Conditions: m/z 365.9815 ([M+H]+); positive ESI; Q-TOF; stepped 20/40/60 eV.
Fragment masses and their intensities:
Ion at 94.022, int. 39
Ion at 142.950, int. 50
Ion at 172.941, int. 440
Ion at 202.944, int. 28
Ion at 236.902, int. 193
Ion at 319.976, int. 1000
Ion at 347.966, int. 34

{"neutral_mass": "364.9733", "precursor_ion": "C12H14BrFNO4S+", "fragments": "319.976 C11H12BrFNO2S+; 236.902 C6H3BrFO2S+; 172.941 C6H3BrF+; 94.022 C6H3F+", "neutral_losses": "CH2O2 (formic acid (or H2O + CO)) to 319.976", "formula": "C12H13BrFNO4S", "rdbe": "6", "groups": "carboxylic acid; sulfonamide; benzene ring; piperidine; aryl fluoride; aryl bromide", "smiles": "O=C(O)C1CCCN(S(=O)(=O)c2cccc(Br)c2F)C1", "name": "1-(3-bromo-2-fluorobenzenesulfonyl)piperidine-3-carboxylic acid"}
